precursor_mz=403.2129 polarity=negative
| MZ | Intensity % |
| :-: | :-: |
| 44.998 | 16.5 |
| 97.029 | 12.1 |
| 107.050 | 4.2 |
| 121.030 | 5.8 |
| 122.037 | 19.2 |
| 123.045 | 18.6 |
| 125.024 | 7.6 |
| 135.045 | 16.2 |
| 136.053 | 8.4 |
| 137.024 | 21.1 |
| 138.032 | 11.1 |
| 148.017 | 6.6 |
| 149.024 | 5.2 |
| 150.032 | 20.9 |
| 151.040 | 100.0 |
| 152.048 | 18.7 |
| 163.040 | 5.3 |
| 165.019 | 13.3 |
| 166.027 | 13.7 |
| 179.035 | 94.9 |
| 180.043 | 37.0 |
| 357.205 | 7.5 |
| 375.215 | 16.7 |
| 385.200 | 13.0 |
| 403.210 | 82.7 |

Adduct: [M-H]-
Neutral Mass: 404.2199
Candidate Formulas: C23H32O6 (+0.7 ppm), C21H32ClF3N2 (-1.1 ppm), C17H33F4N2O2P (-3.5 ppm), C18H32F4O5 (+3.9 ppm), C11H27F3N10O3 (-4.4 ppm); 41 CHNOPSFCl formulas within 5 ppm
Formula: C23H32O6
Fragments: 180.043 C9H8O4-, 179.035 C9H7O4-, 152.048 C8H8O3-, 151.040 C8H7O3-, 150.032 C8H6O3-, 137.024 C7H5O3-, 123.045 C7H7O2-, 122.037 C7H6O2-
Class: Benzofurans
Smiles: CC1CCC2C(C)(C)C(O)C(O)CC2(C)C12Cc1c(O)cc(CO)c(C=O)c1O2
Name: Mer NF5003B
Instrument: Orbitrap ID-X
Collision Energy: NCE 60
